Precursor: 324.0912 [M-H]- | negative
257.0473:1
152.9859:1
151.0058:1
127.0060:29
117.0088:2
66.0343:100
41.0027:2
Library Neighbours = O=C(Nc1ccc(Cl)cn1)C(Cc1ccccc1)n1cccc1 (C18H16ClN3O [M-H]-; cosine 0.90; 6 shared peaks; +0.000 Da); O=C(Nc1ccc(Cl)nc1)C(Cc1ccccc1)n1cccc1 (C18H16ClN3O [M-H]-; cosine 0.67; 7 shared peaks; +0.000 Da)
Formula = C18H16ClN3O
Fragments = 66.0343 C4H4N-
Smiles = O=C(CC(c1ccccc1)n1cccc1)Nc1ccc(Cl)nc1
Name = EiM08-39230
Instrument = Orbitrap ID-X
Collision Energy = 60% (normalized)
